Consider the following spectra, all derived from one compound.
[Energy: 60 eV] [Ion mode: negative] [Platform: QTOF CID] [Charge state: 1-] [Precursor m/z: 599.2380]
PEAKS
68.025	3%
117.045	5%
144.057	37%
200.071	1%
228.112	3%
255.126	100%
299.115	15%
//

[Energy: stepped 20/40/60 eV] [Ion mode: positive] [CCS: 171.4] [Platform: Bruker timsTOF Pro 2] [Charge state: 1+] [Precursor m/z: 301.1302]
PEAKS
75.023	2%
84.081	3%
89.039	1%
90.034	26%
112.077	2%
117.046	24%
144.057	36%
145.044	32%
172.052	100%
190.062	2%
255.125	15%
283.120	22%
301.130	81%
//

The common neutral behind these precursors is 300.1226 from 599.2380 as [2M-H]-, 300.1229 from 301.1302 as [M+H]+.
- Formula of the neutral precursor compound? C15H16N4O3
- Which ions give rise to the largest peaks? from the [2M-H]- precursor, 299.115 C15H15N4O3-; 255.126 C14H15N4O-; 144.057 C8H6N3-
- Please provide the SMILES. O=C(O)C1CCCN(C(=O)c2cccc(-n3cncn3)c2)C1
